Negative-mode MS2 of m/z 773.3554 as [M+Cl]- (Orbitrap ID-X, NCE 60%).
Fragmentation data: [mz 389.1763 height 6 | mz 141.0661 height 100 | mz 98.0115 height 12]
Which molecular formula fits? C40H50N8O6
Give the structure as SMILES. COC(=O)NC(C(=O)N1CCCC1c1ncc(-c2ccc(-c3ccc(-c4cnc(C5CCCN5C(=O)C(NC(=O)OC)C(C)C)[nH]4)cc3)cc2)[nH]1)C(C)C
Identify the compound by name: Daclatasvir
